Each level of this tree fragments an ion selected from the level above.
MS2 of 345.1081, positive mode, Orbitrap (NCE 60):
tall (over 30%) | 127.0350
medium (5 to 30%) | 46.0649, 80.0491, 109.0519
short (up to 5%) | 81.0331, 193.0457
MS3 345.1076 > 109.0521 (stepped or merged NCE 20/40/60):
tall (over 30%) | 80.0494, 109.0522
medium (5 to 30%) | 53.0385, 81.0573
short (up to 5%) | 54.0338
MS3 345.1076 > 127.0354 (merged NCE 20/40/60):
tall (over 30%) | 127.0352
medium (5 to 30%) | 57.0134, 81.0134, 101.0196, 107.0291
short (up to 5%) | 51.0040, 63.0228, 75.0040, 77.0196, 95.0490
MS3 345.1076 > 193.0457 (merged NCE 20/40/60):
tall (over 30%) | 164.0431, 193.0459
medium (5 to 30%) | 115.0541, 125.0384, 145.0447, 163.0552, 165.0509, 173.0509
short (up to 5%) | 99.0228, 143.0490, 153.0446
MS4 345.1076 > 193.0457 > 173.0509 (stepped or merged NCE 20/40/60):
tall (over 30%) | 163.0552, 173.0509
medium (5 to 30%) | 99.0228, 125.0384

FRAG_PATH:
C15H19F2N2O3S+ -(C9H12F2NO2S)-> C6H7NO+
C15H19F2N2O3S+ -(C8H14N2O3S)-> C7H5F2+
ADDUCT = [M+H]+
FORMULA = C15H18F2N2O3S
SMILES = CN(C)C(CNS(=O)(=O)Cc1cc(F)ccc1F)c1ccco1
